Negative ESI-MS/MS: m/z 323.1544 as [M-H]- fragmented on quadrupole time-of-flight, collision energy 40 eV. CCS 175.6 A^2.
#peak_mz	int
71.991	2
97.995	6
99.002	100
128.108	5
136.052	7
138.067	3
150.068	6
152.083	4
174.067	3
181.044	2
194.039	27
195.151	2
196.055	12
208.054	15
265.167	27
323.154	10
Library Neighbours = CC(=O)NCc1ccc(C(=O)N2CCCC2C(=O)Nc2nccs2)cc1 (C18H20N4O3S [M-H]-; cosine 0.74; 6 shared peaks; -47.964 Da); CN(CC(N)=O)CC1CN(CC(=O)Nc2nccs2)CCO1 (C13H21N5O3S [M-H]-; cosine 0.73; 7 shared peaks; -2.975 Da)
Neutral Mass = 324.1620
Candidate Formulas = C15H24N4O2S (-1.0 ppm), C13H18F2N8 (-1.8 ppm), C13H29N2O3PS (-6.1 ppm); 32 CHNOPSFCl formulas within 10 ppm
Formula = C15H24N4O2S
Rdbe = 6
Groups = amide; tertiary amine; pyrrolidine; thiazole
Smiles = CCC(C)(C)NC(=O)CN1CCCC1C(=O)Nc1nccs1
